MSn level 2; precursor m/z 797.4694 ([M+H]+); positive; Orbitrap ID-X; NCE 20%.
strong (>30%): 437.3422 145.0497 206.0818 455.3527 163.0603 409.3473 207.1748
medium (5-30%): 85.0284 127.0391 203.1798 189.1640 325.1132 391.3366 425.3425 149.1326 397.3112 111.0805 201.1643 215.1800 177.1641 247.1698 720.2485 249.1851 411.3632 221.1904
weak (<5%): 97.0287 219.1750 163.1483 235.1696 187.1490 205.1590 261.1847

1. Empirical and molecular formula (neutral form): C42H68O14
2. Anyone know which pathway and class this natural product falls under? Terpenoids / Triterpenoids / Oleanane triterpenoids
3. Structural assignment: C12CCC3(C)C(CC=C4C5CC(C)(C)CCC5(C(=O)O)CCC43C)C1(C)CCC(OC1OC(CO)C(O)C(O)C1OC1OC(CO)C(O)C(O)C1O)C2(C)CO
4. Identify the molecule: (3beta,5xi,9xi)-3-{[2-O-(beta-D-Glucopyranosyl)-beta-D-glucopyranosyl]oxy}-23-hydroxyolean-12-en-28-oic acid
